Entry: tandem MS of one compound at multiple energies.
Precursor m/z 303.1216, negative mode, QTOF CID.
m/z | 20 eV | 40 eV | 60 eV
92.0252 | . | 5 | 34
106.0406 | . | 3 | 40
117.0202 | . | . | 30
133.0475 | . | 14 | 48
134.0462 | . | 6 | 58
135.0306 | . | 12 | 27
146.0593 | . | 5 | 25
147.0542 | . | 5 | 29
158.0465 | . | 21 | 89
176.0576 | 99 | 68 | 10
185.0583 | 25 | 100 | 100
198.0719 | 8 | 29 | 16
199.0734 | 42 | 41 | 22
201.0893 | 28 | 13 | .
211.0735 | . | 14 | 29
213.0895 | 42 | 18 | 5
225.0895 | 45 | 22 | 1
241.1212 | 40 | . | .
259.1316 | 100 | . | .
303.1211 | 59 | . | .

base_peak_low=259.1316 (C12H15N6O-); base_peak_high=185.0583 (C8H5N6-)
Name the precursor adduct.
[M-H]-
Formula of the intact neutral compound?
C13H16N6O3
Structure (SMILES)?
Nc1c(N2CCOC(CC(=O)O)C2)ncnc1-n1cccn1
